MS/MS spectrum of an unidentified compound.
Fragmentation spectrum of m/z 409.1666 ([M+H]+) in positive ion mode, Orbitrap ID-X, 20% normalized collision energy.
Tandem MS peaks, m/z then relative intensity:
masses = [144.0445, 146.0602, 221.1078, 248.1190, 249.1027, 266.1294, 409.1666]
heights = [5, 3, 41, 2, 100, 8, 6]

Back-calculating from [M+H]+, 409.1666 - 1.0073 yields a neutral mass of 408.1593 Da.
How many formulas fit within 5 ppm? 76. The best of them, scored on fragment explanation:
C12H19F3N10O3 -0.1 ppm, 100%
C22H21FN4O3 -1.1 ppm, 100%
C25H20N4O2 +1.7 ppm, 100%
C23H25N2O3P -2.3 ppm, 100%
C15H18F2N10O2 +2.7 ppm, 100%
Candidate C25H20N4O2 preferred (+1.7 ppm, RDBE 18); candidates such as C12H19F3N10O3 achieve the same coverage only with more heteroatom kinds.
Observed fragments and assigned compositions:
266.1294 C16H16N3O+, loss of C9H5NO
249.1027 C16H13N2O+, loss of C9H8N2O
221.1078 C15H13N2+, loss of C10H8N2O2
144.0445 C9H6NO+, loss of C16H15N3O
Substructures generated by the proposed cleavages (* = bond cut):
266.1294 *NC1N=C(c2ccccc2)c2ccccc2N(C)C1=O
249.1027 *C1N=C(c2ccccc2)c2ccccc2N(C)C1=O
144.0445 *C(=O)c1cc2ccccc2[nH]1
Structural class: Organic acids and derivatives > Carboxylic acids and derivatives > Amino acids, peptides, and analogues
Identity: Devazepide, C25H20N4O2, structure O=C1C(NC(=O)c2cc3ccccc3[nH]2)N=C(c2ccccc2)c2ccccc2N1C.
